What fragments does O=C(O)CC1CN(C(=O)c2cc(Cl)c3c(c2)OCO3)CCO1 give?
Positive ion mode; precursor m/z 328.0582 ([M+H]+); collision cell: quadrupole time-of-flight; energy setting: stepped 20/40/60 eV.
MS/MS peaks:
strong (>30%): 182.9852 [C8H4ClO3+]
medium (5-30%): 98.9999 [C5H4Cl+] 154.9901 [C7H4ClO2+] 328.0590 [C14H15ClNO6+]
weak (<5%): 128.0713 [C6H10NO2+]
Ion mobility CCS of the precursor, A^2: 170.5
